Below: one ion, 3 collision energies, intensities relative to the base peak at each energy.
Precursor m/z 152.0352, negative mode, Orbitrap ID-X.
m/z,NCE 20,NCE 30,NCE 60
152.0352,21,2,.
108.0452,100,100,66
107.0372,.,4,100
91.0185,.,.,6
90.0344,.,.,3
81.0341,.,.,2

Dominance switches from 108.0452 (C6H6NO-) to 107.0372 (C6H5NO-) across the collision energy range.
Which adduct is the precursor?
[M-H]-
Based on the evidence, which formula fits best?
C7H7NO3
Annotation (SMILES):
Oc1ccc(C(=O)O)cc1N
Which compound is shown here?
3-Amino-4-hydroxybenzoic acid
